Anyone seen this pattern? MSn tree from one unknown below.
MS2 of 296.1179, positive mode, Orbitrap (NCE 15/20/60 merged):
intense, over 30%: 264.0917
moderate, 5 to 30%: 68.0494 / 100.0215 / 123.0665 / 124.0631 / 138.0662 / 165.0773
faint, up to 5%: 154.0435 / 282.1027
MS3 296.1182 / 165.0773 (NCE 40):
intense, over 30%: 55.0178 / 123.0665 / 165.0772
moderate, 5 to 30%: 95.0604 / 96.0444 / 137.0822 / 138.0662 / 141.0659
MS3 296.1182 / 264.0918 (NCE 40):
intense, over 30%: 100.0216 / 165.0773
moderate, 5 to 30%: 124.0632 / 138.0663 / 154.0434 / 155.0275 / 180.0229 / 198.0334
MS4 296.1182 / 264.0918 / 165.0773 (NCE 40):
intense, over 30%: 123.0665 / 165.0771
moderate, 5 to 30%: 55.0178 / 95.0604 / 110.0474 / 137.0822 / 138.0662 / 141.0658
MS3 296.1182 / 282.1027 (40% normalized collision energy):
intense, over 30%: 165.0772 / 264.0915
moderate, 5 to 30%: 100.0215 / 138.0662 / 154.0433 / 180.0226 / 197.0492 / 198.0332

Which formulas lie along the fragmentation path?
C12H18N5O2S+, minus CH4O gives C11H14N5OS+
C12H18N5O2S+, minus CH2 gives C11H16N5O2S+
Question: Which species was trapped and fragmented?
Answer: [M+H]+
Question: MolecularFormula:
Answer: C12H17N5O2S
Question: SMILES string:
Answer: COC(C)(C)c1nsc(NCc2nc(C)cc(=O)[nH]2)n1
Question: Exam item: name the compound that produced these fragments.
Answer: 2-({[3-(2-methoxypropan-2-yl)-1,2,4-thiadiazol-5-yl]amino}methyl)-6-methyl-3,4-dihydropyrimidin-4-one
